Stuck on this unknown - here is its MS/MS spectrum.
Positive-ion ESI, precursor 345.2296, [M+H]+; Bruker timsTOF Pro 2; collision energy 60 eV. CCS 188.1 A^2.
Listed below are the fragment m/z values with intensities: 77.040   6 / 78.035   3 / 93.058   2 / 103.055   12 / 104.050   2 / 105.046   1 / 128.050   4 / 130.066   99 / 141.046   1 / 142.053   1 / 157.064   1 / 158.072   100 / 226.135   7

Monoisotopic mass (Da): 344.2212. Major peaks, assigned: 226.135 C14H16N3+; 158.072 C9H8N3+; 130.066 C9H8N+. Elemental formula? C19H28N4O2. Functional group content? alcohol, methoxy, secondary amine, pyridine, pyrazole. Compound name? 2-[({[1-cyclopentyl-3-(pyridin-2-yl)-1H-pyrazol-4-yl]methyl}amino)methyl]-1-methoxypropan-2-ol. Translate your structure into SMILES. C1CCCC1n1cc(CNCC(C)(O)COC)c(-c2ccccn2)n1.
